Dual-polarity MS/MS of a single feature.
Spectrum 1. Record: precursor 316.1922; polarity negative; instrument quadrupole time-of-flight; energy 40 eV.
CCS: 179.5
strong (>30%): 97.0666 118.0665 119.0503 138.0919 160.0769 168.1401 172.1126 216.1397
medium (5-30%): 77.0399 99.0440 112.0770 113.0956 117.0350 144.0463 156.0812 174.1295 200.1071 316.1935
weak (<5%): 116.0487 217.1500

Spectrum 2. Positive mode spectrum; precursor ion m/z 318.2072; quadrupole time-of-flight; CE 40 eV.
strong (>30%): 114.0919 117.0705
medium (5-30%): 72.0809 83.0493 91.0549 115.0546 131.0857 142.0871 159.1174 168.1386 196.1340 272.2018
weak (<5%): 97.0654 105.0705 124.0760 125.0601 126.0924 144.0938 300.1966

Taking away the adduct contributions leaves 317.1995 from 316.1922 as [M-H]-, 317.1999 from 318.2072 as [M+H]+.
{"formula": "C19H27NO3", "fragments": "from the [M+H]+ precursor, 196.1340 C11H18NO2+, 159.1174 C12H15+, 142.0871 C7H12NO2+, 117.0705 C9H9+, 114.0919 C6H12NO+", "smiles": "CC(C)(CC(=O)O)CC(=O)N1CC(C)(C)CC1c1ccccc1"}
